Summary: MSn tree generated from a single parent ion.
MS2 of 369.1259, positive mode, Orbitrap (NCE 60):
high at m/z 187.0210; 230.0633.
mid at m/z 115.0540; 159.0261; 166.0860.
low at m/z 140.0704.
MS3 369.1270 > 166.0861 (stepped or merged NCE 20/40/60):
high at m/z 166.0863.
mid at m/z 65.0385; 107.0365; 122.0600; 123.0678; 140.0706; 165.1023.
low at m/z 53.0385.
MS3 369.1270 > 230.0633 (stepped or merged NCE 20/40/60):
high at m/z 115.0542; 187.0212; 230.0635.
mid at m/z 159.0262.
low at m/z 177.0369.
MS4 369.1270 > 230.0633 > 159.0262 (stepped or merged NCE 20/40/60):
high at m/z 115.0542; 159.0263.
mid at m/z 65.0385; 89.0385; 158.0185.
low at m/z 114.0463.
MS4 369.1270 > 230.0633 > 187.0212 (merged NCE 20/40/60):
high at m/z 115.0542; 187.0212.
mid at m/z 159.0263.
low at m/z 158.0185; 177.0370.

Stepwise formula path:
C20H21N2O3S+ -(C11H9NOS)-> C9H12NO2+
C20H21N2O3S+ -(C7H9NO2)-> C13H12NOS+ -(C3H5NO)-> C10H7S+
C20H21N2O3S+ -(C7H9NO2)-> C13H12NOS+ -(C2H5N)-> C11H7OS+
1. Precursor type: [M+H]+
2. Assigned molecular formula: C20H20N2O3S
3. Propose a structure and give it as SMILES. COc1cc(C)n(CCNC(=O)c2ccc(-c3ccsc3)cc2)c(=O)c1
